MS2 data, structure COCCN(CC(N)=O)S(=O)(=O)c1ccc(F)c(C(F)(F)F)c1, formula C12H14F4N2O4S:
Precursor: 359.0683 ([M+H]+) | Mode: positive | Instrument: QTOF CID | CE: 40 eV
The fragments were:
Peak m/z|I|Annotation
163.017|100|C4H7N2O3S+
226.979|83|C7H3F4O2S+
99.056|71|C4H7N2O+
191.023|71|
284.037|20|C10H10F4NO2S+
88.076|12|C4H10NO+
83.060|9|C4H7N2+
87.068|5|C4H9NO+
314.047|3|C11H12F4NO3S+
86.060|3|C4H8NO+
72.044|3|C3H6NO+
228.977|3|
Ion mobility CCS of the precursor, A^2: 172.3
